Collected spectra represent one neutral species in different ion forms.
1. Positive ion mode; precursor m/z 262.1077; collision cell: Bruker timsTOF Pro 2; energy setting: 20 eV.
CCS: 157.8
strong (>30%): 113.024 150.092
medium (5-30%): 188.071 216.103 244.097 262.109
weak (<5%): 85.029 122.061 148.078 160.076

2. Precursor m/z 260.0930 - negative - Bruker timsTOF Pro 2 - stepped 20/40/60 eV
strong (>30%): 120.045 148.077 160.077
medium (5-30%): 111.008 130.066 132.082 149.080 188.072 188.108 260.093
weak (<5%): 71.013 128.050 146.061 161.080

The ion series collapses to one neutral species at 261.1004 from 262.1077 as [M+H]+, 261.1003 from 260.0930 as [M-H]-.
FORMULA	C14H15NO4
FRAGMENTS	from the [M-H]- precursor, 160.077 C10H10NO-; 148.077 C9H10NO-; 132.082 C9H10N-; 130.066 C9H8N-; 120.045 C7H6NO-
SMILES	c12c(O)cccc1CCCN2C(=O)C1CC1C(=O)O
